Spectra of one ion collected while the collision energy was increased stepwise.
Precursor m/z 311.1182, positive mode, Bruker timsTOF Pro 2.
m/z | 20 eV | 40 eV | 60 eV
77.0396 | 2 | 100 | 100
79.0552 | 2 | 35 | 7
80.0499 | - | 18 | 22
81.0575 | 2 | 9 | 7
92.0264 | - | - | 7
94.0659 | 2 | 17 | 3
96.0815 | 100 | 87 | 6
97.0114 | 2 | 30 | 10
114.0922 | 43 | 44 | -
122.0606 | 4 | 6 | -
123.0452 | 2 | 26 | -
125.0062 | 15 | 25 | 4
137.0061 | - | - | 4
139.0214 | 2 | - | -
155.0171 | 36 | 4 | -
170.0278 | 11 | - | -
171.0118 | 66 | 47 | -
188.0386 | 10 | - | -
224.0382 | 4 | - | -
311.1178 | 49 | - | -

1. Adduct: [M+H]+
2. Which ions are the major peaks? 188.0386 C7H10NO3S+, 171.0118 C7H7O3S+, 170.0278 C7H8NO2S+, 155.0171 C7H7O2S+, 125.0062 C6H5OS+, 97.0114 C5H5S+, 79.0552 C6H7+, 77.0396 C6H5+
3. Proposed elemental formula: C13H18N4O3S
4. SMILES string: CCCn1cc(CNS(=O)(=O)c2ccccc2OC)nn1
